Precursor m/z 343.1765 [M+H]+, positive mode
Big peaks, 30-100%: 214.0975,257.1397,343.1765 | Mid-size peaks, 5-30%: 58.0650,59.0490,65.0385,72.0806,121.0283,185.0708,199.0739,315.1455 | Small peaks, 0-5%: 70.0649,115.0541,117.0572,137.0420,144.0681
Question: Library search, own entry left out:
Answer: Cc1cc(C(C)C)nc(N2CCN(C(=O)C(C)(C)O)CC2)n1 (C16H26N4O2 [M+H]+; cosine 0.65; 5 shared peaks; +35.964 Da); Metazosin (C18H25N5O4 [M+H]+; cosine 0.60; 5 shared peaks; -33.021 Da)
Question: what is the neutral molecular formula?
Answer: C18H22N4O3
Question: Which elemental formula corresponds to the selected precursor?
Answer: C18H23N4O3+
Question: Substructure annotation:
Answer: amide; benzene ring; piperazine
Question: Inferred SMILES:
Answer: CCOCC(=O)N1CCN(c2cc(=O)[nH]nc2-c2ccccc2)CC1
Question: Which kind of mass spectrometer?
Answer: Orbitrap ID-X, MSn scans merged into one pseudo-MS2
Question: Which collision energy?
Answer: merged NCE 20/40/45/60
